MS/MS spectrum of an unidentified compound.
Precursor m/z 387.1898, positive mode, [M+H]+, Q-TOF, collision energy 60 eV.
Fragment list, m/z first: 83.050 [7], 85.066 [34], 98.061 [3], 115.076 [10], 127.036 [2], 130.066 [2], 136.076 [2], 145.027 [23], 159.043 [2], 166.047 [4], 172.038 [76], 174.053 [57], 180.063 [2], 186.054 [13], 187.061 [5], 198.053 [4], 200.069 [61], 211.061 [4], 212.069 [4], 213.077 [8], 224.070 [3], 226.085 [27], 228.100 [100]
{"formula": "C19H25F3N2O3", "smiles": "c1(N2CCC(NC(=O)C3(OC)CCOCC3)CC2)cccc(C(F)(F)F)c1"}
